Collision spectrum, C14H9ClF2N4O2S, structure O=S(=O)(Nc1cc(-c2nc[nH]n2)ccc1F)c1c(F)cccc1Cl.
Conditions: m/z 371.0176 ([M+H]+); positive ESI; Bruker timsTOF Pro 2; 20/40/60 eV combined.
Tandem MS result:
tall [above 30% of base peak]: [178.065 371.018 [C14H10ClF2N4O2S+]]
medium [5-30%]: [137.051 150.055 151.054]
short [below 5%]: [110.041 [C6H5FN+] 122.041 123.041 136.044 149.051 158.059 159.066 [C8H7N4+] 177.058 [C8H6FN4+]]
CCS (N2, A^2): 177.5
